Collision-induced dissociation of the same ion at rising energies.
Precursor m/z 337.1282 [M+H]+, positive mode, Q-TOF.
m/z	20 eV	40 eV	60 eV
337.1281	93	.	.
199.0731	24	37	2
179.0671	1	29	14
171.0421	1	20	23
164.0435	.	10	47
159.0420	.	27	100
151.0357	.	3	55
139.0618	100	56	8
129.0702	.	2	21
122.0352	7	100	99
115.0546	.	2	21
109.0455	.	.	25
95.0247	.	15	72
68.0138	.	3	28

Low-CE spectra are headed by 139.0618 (C5H7N4O+); high-CE spectra are headed by 159.0420 (C8H6F3+).
{"formula": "C16H15F3N4O", "smiles": "Nc1ncncc1C(=O)NC1(c2cccc(C(F)(F)F)c2)CCC1"}
